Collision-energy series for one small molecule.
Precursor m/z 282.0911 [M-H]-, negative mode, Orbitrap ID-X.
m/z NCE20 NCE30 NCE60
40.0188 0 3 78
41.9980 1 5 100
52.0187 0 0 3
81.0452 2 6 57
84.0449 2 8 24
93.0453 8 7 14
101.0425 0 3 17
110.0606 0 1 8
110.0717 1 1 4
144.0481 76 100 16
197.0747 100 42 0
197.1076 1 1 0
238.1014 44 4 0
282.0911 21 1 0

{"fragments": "238.1014 C11H16N3OS-, 144.0481 C6H10NOS-, 101.0425 C5H9S-, 93.0453 C5H5N2-, 84.0449 C4H6NO-, 81.0452 C4H5N2-, 41.9980 CNO-, 40.0188 C2H2N-", "formula": "C12H17N3O3S", "smiles": "O=C(O)c1cc(CCNC(=O)C2CCSCC2)[nH]n1"}
